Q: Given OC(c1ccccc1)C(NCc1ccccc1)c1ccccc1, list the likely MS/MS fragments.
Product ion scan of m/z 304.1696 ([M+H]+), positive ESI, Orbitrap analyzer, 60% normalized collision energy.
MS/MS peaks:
# abundant (above 30% of base peak)
91.0538 [C7H7+] / 105.0330 [C7H5O+]
# less abundant (5-30%)
77.0382 [C6H5+] / 95.0487
# low abundance (below 5%)
178.0775 [C14H10+]
